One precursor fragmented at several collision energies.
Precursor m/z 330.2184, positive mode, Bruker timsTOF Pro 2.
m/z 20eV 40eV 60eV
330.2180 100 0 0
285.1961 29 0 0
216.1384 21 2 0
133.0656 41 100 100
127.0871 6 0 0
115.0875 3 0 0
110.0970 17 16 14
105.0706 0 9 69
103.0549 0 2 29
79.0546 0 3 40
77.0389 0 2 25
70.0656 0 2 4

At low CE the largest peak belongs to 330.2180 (C19H28N3O2+); by high CE, 133.0656 (C9H9O+) is largest.
Question: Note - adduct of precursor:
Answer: [M+H]+
Question: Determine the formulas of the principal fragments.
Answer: 285.1961 C18H25N2O+; 216.1384 C14H18NO+; 133.0656 C9H9O+; 110.0970 C7H12N+; 105.0706 C8H9+; 103.0549 C8H7+; 79.0546 C6H7+; 77.0389 C6H5+
Question: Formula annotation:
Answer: C19H27N3O2
Question: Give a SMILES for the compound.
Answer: CCc1ccc(C(=O)N2CCC(N3CCCC3C(N)=O)CC2)cc1
Question: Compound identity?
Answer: 1-[1-(4-ethylbenzoyl)piperidin-4-yl]pyrrolidine-2-carboxamide
